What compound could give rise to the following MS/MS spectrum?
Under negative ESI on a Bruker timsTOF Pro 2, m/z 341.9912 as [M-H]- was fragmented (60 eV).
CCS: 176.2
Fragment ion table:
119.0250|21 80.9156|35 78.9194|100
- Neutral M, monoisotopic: 342.9990
- For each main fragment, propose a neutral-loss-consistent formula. 78.9194 Br-
- Which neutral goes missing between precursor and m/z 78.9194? C12H13N3O2S
- Best-fit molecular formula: C12H14BrN3O2S
- Annotation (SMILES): Cc1cc(Br)oc1C(=O)Nc1nnc(C(C)(C)C)s1
